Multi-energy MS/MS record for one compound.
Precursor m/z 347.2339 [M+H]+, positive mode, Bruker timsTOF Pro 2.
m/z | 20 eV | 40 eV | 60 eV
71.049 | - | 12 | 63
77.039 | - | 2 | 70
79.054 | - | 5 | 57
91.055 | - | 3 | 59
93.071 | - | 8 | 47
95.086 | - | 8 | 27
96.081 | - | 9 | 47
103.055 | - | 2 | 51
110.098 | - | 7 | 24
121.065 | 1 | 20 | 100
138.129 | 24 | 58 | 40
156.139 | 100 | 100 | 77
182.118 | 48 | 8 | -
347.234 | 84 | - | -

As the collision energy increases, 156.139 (C9H18NO+) gives way to 121.065 (C8H9O+) as the dominant ion.
fragments	182.118 C10H16NO2+, 156.139 C9H18NO+, 138.129 C9H16N+, 121.065 C8H9O+, 110.098 C7H12N+, 103.055 C8H7+, 96.081 C6H10N+, 95.086 C7H11+
formula	C20H30N2O3
smiles	CCOc1ccccc1CCNC(=O)N1CCC(C2CCCO2)CC1
